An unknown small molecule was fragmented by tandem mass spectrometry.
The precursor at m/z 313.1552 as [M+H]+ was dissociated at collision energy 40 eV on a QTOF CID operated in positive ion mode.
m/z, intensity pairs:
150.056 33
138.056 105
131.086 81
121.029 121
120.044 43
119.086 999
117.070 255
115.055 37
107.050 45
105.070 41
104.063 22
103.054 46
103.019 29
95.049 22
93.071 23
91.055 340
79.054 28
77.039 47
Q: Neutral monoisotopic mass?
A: 312.1474
Q: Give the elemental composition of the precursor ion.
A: C18H21N2O3+
Q: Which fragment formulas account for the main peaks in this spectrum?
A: 138.056 C7H8NO2+, 121.029 C7H5O2+, 119.086 C9H11+, 117.070 C9H9+, 107.050 C7H7O+, 103.054 C8H7+, 91.055 C7H7+, 77.039 C6H5+
Q: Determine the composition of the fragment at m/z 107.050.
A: C7H7O+
Q: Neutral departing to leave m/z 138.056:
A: C11H13NO
Q: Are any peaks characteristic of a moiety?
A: 91.055 = benzyl/tropylium, 77.039 = phenyl
Q: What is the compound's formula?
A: C18H20N2O3
Q: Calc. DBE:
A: 10
Q: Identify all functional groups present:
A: amide, benzene ring
Q: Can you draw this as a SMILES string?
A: Cc1ccccc1CCNC(=O)COc1ccc(C(N)=O)cc1
